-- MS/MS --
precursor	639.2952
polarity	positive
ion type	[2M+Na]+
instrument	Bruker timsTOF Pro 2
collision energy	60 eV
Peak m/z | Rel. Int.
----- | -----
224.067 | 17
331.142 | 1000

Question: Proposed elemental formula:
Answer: C19H20N2O2
Question: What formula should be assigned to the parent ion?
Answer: C38H40N4NaO4+
Question: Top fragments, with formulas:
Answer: 331.142 C19H20N2NaO2+
